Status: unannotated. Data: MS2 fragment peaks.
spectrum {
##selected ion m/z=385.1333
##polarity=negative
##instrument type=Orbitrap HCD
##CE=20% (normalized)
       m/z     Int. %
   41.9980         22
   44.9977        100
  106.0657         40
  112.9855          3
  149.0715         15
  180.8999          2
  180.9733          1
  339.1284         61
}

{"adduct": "[M+HCOO]-", "neutral_mass": "340.1358", "precursor_ion": "C19H21N4O3S-", "fragments": "339.1284 C18H19N4OS-, 149.0715 C8H9N2O-, 106.0657 C7H8N-, 41.9980 CNO-", "diagnostic_ions": "41.9980 = cyanate", "formula": "C18H20N4OS", "smiles": "Cc1ccccc1NC(=O)NCCc1nc(-c2cccs2)cn1C"}
